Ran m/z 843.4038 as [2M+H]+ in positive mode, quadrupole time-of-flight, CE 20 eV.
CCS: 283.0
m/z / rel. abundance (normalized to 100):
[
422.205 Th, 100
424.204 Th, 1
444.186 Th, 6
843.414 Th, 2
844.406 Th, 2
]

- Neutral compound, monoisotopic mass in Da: 421.1977
- Which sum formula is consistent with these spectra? C22H26F3N3O2
- Deduce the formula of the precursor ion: C44H53F6N6O4+
- Interpreted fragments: 422.205 C22H27F3N3O2+
